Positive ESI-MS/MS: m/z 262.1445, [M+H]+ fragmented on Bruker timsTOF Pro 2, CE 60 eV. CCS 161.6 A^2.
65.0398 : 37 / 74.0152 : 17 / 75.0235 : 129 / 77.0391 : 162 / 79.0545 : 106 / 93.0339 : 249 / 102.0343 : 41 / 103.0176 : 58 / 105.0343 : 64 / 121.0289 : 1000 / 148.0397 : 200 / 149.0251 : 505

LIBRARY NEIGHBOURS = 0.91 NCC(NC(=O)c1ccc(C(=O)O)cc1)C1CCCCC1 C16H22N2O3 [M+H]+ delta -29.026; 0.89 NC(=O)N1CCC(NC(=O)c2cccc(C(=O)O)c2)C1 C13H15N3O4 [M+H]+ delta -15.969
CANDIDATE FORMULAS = C15H19NO3 (+2.8 ppm), C10H20ClN5O (+6.1 ppm), C13H16FN5 (-6.7 ppm), C10H19F4NO2 (+7.8 ppm), C8H16FN7O2 (+8.7 ppm); 9 CHNOPSFCl formulas within 10 ppm
FORMULA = C15H19NO3
SMILES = CC(C)N(C(=O)c1cccc(C(=O)O)c1)C1CCC1
